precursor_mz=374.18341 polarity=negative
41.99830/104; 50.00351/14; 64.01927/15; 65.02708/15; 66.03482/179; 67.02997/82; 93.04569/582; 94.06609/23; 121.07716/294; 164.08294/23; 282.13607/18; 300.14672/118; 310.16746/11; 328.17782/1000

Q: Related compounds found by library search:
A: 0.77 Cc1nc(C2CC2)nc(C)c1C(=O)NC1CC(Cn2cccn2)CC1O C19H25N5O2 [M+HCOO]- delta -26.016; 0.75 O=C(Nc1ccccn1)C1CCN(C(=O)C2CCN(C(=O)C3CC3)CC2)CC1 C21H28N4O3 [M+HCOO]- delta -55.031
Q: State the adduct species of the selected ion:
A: [M+HCOO]-
Q: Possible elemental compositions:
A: C17H23N5O2 (+0.1 ppm), C13H28FNO7 (+0.7 ppm), C9H25ClFN9O (-0.8 ppm), C9H27N7O4S (+2.1 ppm), C15H28N3O3P (-4.9 ppm); 14 CHNOPSFCl formulas within 5 ppm
Q: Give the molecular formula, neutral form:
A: C17H23N5O2
Q: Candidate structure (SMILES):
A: n1cccn1CC1CC(O)C(NC(=O)c2[nH]ncc2C2CCC2)C1
Q: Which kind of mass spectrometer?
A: Orbitrap ID-X, MSn scans merged into one pseudo-MS2
Q: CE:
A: stepped or merged NCE 15/20/40/60
